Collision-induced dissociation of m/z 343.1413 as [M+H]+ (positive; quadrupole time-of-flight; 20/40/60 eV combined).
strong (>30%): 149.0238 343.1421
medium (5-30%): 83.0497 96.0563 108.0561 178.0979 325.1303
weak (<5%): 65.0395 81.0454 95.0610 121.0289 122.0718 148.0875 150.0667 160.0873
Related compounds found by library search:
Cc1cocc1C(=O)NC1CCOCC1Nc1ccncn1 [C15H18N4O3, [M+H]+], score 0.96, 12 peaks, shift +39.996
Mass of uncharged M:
342.1328
Possible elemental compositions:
C17H18N4O4 (+3.6 ppm), C17H19ClN6 (-5.7 ppm), C10H23FN6O2S2 (+9.4 ppm); 67 CHNOPSFCl formulas within 10 ppm
State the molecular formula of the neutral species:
C17H18N4O4
Interpreted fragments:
325.1303 C17H17N4O3+; 178.0979 C9H12N3O+; 149.0238 C8H5O3+; 108.0561 C5H6N3+; 96.0563 C4H6N3+
2D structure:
O=C(NC1CCOCC1Nc1ccncn1)c1cccc2c1OCO2
Can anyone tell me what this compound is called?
N-[(3S,4S)-3-[(pyrimidin-4-yl)amino]oxan-4-yl]-1,3-dioxaindane-4-carboxamide
